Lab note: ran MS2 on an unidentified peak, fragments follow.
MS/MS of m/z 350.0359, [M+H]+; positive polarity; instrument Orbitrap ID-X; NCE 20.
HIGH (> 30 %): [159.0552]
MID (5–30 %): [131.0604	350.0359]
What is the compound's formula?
C15H12ClN3O3S
What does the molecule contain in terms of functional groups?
sulfonamide; benzene ring; furan; aryl chloride
Canonical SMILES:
O=S(=O)(NCc1nccnc1-c1ccco1)c1ccccc1Cl
